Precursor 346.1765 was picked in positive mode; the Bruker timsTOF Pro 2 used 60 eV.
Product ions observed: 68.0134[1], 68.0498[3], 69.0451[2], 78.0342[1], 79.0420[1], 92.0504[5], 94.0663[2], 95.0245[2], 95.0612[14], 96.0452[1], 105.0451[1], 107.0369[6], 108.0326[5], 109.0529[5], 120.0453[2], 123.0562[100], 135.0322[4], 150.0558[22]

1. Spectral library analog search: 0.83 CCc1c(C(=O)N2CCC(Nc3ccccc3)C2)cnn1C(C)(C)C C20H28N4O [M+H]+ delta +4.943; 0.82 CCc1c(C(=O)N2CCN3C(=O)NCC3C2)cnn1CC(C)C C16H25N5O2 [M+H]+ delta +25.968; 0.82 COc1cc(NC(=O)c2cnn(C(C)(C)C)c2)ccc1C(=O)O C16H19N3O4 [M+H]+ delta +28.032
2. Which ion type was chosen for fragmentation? [M+H]+
3. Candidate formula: C18H23N3O4
4. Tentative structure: CCc1c(C(=O)Nc2ccc(C(=O)O)c(OC)c2)cnn1C(C)(C)C
5. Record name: 4-(1-tert-butyl-5-ethyl-1H-pyrazole-4-amido)-2-methoxybenzoic acid
